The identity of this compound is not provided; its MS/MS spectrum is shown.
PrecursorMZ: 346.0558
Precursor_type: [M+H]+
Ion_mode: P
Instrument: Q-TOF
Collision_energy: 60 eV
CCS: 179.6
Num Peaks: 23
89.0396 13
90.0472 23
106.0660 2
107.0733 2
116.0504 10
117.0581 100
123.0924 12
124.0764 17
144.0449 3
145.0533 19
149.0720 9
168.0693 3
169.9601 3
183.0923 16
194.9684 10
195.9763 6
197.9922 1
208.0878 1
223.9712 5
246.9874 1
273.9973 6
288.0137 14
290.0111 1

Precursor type [M+H]+; M(neutral) = 346.0558 - 1.0073 = 345.0485 Da.
The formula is C16H16BrN3O (+2.5 ppm, RDBE 10).
Main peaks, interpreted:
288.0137 C13H11BrN3+, loss of C3H6O
145.0533 C9H7NO+, loss of C7H10BrN2
117.0581 C8H7N+, loss of C8H10BrN2O
90.0472 C7H6+, loss of C9H11BrN3O
89.0396 C7H5+, loss of C9H12BrN3O
Structural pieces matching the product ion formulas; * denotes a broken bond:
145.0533 *C(=O)c1cc(*)cnc1C1CC1
117.0581 *c1cnc(C2CC2)c(*)c1
The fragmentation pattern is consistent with Cc1cc(NC(=O)c2cc(Br)cnc2C2CC2)cc(C)n1, formula C16H16BrN3O.
